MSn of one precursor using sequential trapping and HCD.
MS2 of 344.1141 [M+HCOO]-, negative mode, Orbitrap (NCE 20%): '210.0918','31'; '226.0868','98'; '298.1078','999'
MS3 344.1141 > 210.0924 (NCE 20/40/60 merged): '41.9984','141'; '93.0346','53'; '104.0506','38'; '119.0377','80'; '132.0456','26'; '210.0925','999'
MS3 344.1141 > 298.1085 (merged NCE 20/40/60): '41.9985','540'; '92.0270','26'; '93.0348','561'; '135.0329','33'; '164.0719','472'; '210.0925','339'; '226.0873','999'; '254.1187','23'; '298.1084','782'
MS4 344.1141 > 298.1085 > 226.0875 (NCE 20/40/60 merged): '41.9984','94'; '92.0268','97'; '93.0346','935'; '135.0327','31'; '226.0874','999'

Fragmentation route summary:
C18H18NO6- -(C4H6O5)-> C14H12NO-
C18H18NO6- -(CH2O2)-> C17H16NO4- -(C3H4O2)-> C14H12NO2-
{"formula": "C17H17NO4", "smiles": "CCOc1ccc(C(=O)NCc2cccc(C(=O)O)c2)cc1"}
